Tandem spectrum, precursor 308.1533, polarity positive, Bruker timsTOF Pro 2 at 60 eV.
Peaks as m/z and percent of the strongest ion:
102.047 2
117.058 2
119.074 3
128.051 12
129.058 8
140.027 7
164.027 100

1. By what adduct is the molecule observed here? [M+H]+
2. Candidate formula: C16H22ClN3O
3. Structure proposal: CCNc1ccc(Cl)cc1C(=O)N1CCN2CCC1CC2
